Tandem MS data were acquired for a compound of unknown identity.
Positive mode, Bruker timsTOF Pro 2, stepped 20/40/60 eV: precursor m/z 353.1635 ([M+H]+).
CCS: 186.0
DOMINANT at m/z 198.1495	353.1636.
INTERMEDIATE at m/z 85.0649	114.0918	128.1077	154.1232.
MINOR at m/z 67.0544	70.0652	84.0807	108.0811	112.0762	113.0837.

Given [M+H]+, one obtains M = 353.1635 - 1.0073 = 352.1562 Da.
Mass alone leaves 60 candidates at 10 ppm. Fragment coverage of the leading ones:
C13H22F2N4O5 +1.1 ppm, 99%
C16H24N4O3S -2.0 ppm, 99%
C18H25ClN2O3 +2.4 ppm, 99%
C17H25N2O4P +2.9 ppm, 99%
Both C18H25ClN2O3 and C13H22F2N4O5 annotate the same product ions, yet the formula is C18H25ClN2O3 (+2.4 ppm, RDBE 7).
Formulas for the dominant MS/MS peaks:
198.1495 C11H20NO2+, loss of C7H6ClNO
154.1232 C9H16NO+, loss of C9H10ClNO2
128.1077 C7H14NO+, loss of C11H12ClNO2
114.0918 C6H12NO+, loss of C12H14ClNO2
85.0649 C5H9O+, loss of C13H17ClN2O2
Bond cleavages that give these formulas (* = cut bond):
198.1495 *CN(CC1CCCO1)CC1CCCO1
So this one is 2-{bis[(oxolan-2-yl)methyl]amino}-N-(2-chlorophenyl)acetamide, C18H25ClN2O3, with SMILES O=C(CN(CC1CCCO1)CC1CCCO1)Nc1ccccc1Cl.
